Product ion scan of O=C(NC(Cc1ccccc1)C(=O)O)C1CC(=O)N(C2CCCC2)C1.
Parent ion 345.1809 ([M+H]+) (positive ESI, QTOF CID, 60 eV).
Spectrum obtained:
120.082 100 C8H10N+
103.055 31 C8H7+
84.045 13 C4H6NO+
91.055 7 C7H7+
77.039 6 C6H5+
98.097 4 C6H12N+
93.071 4 C7H9+
156.082 4 C11H10N+
132.082 3 C9H10N+
121.067 2 C8H9O+
202.088 2 C12H12NO2+
79.055 2 C6H7+
